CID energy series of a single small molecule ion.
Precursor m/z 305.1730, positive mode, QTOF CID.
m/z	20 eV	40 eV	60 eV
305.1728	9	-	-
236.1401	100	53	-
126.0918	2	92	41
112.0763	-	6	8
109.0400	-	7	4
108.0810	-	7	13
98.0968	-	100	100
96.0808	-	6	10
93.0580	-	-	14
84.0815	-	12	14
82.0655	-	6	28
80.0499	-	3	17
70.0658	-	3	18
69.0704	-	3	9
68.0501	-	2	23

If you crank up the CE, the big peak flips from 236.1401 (C12H18N3O2+) to 98.0968 (C6H12N+).
PRECURSOR_TYPE:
[M+H]+
Elemental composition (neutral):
C14H20N6O2
Best-matching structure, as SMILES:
CC1CN(CCn2cncn2)CC(c2nc(C3CC3)no2)O1
